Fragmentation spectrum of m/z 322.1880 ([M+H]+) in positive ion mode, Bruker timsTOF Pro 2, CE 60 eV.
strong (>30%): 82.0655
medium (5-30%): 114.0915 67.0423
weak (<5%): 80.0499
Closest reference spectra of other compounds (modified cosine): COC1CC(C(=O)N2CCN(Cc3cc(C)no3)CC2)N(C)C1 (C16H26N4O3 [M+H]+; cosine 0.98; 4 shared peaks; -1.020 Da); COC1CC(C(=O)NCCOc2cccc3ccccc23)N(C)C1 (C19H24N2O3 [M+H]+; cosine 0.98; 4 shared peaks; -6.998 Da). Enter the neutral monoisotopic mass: 321.1801. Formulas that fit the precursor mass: C15H23N5O3 (+2.0 ppm), C15H31NO2S2 (+3.4 ppm), C9H24N9O2P (+5.2 ppm), C10H23F4N5O2 (+6.0 ppm), C15H23F4N3 (-6.5 ppm); 16 CHNOPSFCl formulas within 10 ppm. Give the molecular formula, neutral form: C15H23N5O3. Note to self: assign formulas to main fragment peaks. 114.0915 C6H12NO+; 82.0655 C5H8N+; 67.0423 C4H5N+. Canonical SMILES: COC1CC(C(=O)N2CCN(c3cnn(C)c3)C(=O)C2)N(C)C1. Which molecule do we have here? 4-[(2S,4S)-4-methoxy-1-methylpyrrolidine-2-carbonyl]-1-(1-methyl-1H-pyrazol-4-yl)piperazin-2-one.
